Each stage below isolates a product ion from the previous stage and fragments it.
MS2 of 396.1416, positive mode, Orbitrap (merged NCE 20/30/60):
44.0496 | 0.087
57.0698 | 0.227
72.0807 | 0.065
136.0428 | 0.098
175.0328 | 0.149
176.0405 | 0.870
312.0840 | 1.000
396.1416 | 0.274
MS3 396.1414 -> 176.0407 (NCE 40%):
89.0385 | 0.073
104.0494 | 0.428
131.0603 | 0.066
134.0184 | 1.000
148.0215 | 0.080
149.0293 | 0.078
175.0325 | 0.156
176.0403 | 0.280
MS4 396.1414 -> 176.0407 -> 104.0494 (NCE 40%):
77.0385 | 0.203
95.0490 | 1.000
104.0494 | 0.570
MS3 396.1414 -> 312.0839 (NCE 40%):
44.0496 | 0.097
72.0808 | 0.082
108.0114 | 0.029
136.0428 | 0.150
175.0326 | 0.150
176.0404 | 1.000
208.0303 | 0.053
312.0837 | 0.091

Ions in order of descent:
C18H26N3O3S2+ -(C9H18NO3S)-> C9H8N2S+
C18H26N3O3S2+ -(C5H8O)-> C13H18N3O2S2+
Question: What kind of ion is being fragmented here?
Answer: [M+H]+
Question: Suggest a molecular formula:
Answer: C18H25N3O3S2
Question: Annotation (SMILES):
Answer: CCC(C)C(=O)Nc1nc(-c2ccc(S(=O)(=O)N(CC)CC)cc2)cs1
Question: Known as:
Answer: FASN-IN-1
